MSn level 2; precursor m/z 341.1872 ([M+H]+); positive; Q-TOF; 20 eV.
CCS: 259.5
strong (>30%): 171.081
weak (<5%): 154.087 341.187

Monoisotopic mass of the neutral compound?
340.1787
Candidate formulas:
C20H24N2O3 (+3.6 ppm), C12H29ClN6OS (-3.8 ppm), C18H26F2N2S (+4.3 ppm), C16H30ClFO4 (-5.1 ppm), C14H25N6O2P (+6.7 ppm); 40 CHNOPSFCl formulas within 10 ppm
State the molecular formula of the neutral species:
C20H24N2O3
Major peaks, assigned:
171.081 C12H11O+
Deduced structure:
COc1ccc2cc(CNC(=O)C3CCCN(C(C)=O)C3)ccc2c1
